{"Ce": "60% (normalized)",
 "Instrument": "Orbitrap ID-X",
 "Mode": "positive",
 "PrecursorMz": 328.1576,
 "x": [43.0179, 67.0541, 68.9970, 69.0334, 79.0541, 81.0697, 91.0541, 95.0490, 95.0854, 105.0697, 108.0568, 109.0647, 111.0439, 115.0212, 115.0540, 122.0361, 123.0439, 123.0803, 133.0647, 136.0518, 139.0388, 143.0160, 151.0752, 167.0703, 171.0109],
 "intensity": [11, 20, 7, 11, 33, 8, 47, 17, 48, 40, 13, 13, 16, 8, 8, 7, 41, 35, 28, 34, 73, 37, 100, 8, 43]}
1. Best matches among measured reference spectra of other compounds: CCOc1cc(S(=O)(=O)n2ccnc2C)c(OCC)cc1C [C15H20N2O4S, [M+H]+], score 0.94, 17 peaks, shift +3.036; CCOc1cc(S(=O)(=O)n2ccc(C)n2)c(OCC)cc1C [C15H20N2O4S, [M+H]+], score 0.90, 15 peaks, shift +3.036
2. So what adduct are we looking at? [M+H]+
3. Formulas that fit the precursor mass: C19H22ClN3 (+0.3 ppm), C16H25NO4S (-0.3 ppm), C14H27F2NOS2 (+0.3 ppm), C10H26N5O3PS (+2.8 ppm); 18 CHNOPSFCl formulas within 5 ppm
4. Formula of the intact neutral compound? C16H25NO4S
5. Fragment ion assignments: 151.0752 C9H11O2+, 133.0647 C9H9O+, 123.0803 C8H11O+, 115.0540 C9H7+, 105.0697 C8H9+, 67.0541 C5H7+, 43.0179 C2H3O+
6. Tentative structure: CCOc1cc(S(=O)(=O)NC2CCCC2)c(OCC)cc1C
7. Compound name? N-cyclopentyl-2,5-diethoxy-4-methylbenzenesulfonamide
